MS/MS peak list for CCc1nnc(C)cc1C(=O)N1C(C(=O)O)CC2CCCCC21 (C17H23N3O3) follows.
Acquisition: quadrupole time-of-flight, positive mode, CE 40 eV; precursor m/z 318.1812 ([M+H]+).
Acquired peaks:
m/z = 151.0870; 123.0922; 149.0715; 318.1822; 124.1127; 167.0819; 122.0896; 274.1920; 121.0765; 290.1865; 168.1023; 110.0604; 166.0980
rel_int = 100.0; 47.2; 30.4; 20.3; 10.9; 10.6; 10.6; 8.4; 7.1; 5.5; 4.8; 4.6; 4.0
CCS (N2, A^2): 176.7
